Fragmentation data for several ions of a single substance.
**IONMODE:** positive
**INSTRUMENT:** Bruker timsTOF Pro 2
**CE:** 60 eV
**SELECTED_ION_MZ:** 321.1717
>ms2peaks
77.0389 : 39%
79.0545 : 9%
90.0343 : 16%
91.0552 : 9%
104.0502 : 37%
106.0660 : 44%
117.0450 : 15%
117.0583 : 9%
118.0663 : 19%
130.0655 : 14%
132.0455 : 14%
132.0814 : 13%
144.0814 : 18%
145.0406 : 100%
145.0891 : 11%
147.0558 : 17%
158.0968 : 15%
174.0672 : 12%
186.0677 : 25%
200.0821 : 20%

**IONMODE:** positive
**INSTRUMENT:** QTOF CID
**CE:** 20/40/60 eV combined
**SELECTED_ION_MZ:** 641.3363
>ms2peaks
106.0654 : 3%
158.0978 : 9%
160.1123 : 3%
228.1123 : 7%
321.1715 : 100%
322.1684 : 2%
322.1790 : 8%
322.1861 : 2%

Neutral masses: 320.1644 from 321.1717 as [M+H]+; 320.1645 from 641.3363 as [2M+H]+.
1. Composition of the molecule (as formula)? C19H20N4O
2. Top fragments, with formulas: from the [2M+H]+ precursor, 321.1715 C19H21N4O+, 228.1123 C13H14N3O+, 158.0978 C11H12N+, 106.0654 C7H8N+
3. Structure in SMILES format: O=c1[nH]c(NCC2CCN(c3ccccc3)C2)nc2ccccc12
